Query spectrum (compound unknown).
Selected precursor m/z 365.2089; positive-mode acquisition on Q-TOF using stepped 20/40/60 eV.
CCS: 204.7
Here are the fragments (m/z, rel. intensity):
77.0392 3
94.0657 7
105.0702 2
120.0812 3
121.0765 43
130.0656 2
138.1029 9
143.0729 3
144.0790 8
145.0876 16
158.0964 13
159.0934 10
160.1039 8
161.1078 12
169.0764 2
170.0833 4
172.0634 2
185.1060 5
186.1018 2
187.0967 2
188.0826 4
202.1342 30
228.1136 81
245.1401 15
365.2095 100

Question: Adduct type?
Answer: [M+H]+
Question: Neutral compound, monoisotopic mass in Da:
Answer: 364.2012
Question: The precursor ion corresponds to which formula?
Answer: C20H25N6O+
Question: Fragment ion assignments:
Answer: 245.1401 C13H17N4O+, 228.1136 C13H14N3O+, 202.1342 C12H16N3+, 138.1029 C7H12N3+, 121.0765 C7H9N2+
Question: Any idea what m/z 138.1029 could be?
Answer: C7H12N3+
Question: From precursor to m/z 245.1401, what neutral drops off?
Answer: C7H8N2
Question: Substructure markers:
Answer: 77.0392 = phenyl
Question: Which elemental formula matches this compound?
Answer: C20H24N6O
Question: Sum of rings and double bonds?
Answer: 12
Question: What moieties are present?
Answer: urea; benzene ring; pyrazole
Question: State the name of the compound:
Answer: 3-[1-(3,5-dimethylphenyl)-5-methyl-1H-pyrazol-3-yl]-1-(4,5,6,7-tetrahydro-1H-indazol-5-yl)urea
Question: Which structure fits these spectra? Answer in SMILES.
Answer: Cc1cc(C)cc(-n2nc(NC(=O)NC3CCc4[nH]ncc4C3)cc2C)c1
